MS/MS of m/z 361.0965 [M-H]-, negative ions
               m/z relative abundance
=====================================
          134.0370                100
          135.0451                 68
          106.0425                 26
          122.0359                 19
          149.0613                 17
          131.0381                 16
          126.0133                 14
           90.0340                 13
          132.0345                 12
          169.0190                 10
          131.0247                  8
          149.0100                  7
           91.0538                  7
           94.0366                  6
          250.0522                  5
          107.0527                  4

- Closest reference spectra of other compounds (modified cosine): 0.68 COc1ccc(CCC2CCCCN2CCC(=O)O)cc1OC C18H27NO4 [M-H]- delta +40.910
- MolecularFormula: C18H19ClN2O4
- Annotation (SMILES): COc1cc(CCC(=O)Nc2ccc(Cl)c(C(N)=O)c2)cc(OC)c1
- Record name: 2-chloro-5-[3-(3,5-dimethoxyphenyl)propanamido]benzamide
- MS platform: Bruker timsTOF Pro 2
- Collision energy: 60 eV
- Collision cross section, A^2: 189.0
